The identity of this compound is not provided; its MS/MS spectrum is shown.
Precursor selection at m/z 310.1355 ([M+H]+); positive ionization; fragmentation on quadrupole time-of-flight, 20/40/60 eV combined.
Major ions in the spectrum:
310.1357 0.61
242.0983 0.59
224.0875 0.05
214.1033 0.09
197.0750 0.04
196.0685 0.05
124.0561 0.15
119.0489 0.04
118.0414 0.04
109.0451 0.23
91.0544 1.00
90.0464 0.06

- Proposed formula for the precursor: C18H17FN3O+
- Assign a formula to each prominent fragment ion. 242.0983 C15H13FNO+, 224.0875 C15H11FN+, 214.1033 C14H13FN+, 124.0561 C7H7FN+, 119.0489 C8H7O+, 109.0451 C7H6F+, 91.0544 C7H7+
- What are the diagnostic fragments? 109.0451 = fluorobenzyl, 91.0544 = benzyl/tropylium
- Molecular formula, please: C18H16FN3O
- Compute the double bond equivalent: 12
- Which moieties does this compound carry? amide, benzene ring, imidazole, aryl fluoride
- What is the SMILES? c1cncn1Cc1ccc(C(=O)NCc2ccc(F)cc2)cc1
